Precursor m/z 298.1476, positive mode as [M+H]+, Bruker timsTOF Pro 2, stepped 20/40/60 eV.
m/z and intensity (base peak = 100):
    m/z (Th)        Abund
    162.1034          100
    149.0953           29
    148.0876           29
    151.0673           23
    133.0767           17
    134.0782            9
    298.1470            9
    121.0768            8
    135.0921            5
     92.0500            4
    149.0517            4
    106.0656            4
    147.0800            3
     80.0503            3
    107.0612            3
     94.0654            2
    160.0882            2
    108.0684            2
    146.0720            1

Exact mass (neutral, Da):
297.1390
What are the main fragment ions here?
162.1034 C9H12N3+; 151.0673 C8H8FN2+; 149.0953 C8H11N3+; 148.0876 C8H10N3+; 135.0921 C8H11N2+; 133.0767 C8H9N2+; 121.0768 C7H9N2+; 92.0500 C6H6N+
Which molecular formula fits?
C16H16FN5
double_bond_equivalents:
11
Identify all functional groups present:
tertiary amine, benzene ring, imidazole, pyrimidine, aryl fluoride
Inferred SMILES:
Cc1ncc2c(n1)CN(Cc1nc3c(F)cccc3[nH]1)CC2
